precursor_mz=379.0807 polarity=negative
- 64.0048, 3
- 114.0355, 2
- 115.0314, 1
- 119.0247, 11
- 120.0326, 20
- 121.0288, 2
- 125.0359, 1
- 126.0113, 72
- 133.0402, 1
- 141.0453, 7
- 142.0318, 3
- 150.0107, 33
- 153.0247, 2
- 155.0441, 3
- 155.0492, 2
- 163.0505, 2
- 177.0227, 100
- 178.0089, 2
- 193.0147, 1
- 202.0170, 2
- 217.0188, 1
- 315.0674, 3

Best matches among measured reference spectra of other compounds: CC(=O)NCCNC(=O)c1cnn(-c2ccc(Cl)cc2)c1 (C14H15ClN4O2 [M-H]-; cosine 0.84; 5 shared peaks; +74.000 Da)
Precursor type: [M+HCOO]-
Provide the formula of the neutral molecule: C15H15ClN4O3
Rings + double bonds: 10
Candidate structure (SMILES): NC(=O)C1COCCN1C(=O)c1cnn(-c2cccc(Cl)c2)c1
Which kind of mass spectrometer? Bruker timsTOF Pro 2
Which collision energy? 60 eV
Collision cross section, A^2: 183.2
